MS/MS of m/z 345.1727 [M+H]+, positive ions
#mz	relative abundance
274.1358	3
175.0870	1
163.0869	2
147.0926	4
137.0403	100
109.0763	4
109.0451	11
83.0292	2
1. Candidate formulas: C12H27Cl2FN6 (-1.2 ppm), C18H21FN4O2 (+1.7 ppm), C20H24O5 (+8.9 ppm), C13H19F3N8 (-8.9 ppm); 54 CHNOPSFCl formulas within 10 ppm
2. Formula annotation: C18H21FN4O2
3. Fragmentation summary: 137.0403 C8H6FO+, 109.0763 C6H9N2+, 109.0451 C7H6F+
4. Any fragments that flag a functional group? 109.0451 = fluorobenzyl
5. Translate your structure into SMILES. Cc1cccc(C(=O)N2CC(C(N)=O)C(c3cnn(C)c3C)C2)c1F
6. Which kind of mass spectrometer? Bruker timsTOF Pro 2
7. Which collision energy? 40 eV
8. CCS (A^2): 182.8
